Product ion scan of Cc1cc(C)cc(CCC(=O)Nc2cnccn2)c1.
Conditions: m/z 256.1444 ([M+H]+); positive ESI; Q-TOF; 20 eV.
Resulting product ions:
96.056 = 100 = C4H6N3+ | 119.086 = 15 = C9H11+ | 133.102 = 14 = C10H13+ | 161.096 = 5 = C11H13O+ | 238.135 = 15 = C15H16N3+ | 256.145 = 40 = C15H18N3O+
